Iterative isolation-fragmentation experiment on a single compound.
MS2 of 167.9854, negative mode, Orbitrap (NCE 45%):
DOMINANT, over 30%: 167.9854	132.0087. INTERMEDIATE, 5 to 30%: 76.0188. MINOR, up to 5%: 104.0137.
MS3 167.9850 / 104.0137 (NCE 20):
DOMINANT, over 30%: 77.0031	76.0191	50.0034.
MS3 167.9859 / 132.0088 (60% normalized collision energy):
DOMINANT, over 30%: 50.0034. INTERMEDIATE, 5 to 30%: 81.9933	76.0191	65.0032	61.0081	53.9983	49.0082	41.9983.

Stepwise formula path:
C7H3ClNO2-, minus CHClO gives C6H2NO-
C7H3ClNO2-, minus ClH gives C7H2NO2-
Adduct: [M-H]-
Formula: C7H4ClNO2
Smiles: O=c1[nH]c2cc(Cl)ccc2o1
Name: chlorzoxazone
